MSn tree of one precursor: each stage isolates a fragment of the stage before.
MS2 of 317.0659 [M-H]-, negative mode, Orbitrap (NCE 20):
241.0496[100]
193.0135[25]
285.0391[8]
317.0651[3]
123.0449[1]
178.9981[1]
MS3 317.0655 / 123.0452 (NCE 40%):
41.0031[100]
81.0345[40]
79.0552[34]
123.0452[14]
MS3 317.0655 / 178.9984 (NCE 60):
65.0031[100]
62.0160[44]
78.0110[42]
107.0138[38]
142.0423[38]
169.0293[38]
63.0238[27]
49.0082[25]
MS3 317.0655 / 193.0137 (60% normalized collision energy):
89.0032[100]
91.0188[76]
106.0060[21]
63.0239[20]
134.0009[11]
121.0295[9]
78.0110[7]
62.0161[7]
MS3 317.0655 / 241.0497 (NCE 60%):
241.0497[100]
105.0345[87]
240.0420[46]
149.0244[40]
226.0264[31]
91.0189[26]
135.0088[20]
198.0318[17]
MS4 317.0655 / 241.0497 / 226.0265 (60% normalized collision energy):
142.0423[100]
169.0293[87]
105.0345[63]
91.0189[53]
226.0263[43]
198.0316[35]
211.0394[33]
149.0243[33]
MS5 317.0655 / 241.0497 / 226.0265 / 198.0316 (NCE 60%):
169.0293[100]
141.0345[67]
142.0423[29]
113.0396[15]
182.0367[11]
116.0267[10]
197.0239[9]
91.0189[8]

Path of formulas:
C16H13O7-, minus C9H6O5 gives C7H7O2-
C16H13O7-, minus C8H10O2 gives C8H3O5-
C16H13O7-, minus C7H8O2 gives C9H5O5-
C16H13O7-, minus C2H4O3 gives C14H9O4-, minus CH3 gives C13H6O4-, minus CO gives C12H6O3-
Best-fit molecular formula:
C16H14O7
Which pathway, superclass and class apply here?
Polyketides / Aromatic polyketides / Benzophenones
SMILES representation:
c1c(C)cc(O)c(C(=O)c2c(O)cc(O)cc2C(=O)OC)c1O
State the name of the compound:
methyl 2-(2,6-dihydroxy-4-methylbenzoyl)-3,5-dihydroxybenzoate
Organism(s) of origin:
Aspergillus wentii
